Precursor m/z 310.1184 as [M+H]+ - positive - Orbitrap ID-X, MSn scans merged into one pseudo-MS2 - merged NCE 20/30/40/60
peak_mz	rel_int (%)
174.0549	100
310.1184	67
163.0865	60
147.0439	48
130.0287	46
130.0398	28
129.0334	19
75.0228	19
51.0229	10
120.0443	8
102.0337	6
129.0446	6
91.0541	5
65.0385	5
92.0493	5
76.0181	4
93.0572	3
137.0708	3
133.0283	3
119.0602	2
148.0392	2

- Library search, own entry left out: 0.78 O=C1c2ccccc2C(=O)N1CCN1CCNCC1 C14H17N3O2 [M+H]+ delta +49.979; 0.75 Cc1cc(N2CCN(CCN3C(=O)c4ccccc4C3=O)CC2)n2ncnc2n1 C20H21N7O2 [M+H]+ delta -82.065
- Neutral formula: C17H15N3O3
- Major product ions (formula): 174.0549 C10H8NO2+, 163.0865 C9H11N2O+, 130.0398 C7H4N3+, 130.0287 C8H4NO+, 129.0334 C9H5O+, 120.0443 C7H6NO+, 102.0337 C7H4N+, 75.0228 C6H3+
- Unsaturation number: 12
- Structural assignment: O=C1c2ccccc2C(=O)N1CCn1nc(C2CC2)ccc1=O
